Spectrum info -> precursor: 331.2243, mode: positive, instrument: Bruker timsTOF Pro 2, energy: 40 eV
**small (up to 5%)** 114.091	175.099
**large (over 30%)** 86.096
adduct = [M+H]+
candidate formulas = C17H26N6O (+0.6 ppm), C12H26F4N6 (+4.6 ppm), C16H31ClN4O (-4.9 ppm), C19H35ClS (+6.7 ppm), C21H30O3 (-7.5 ppm); 18 CHNOPSFCl formulas within 10 ppm
formula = C17H26N6O
precursor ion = C17H27N6O+
groups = amide; tertiary amine; piperazine; pyrazole
smiles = C1CN(C(=O)CN(CC)CC)CCN1c1nccn2nc(C)cc12
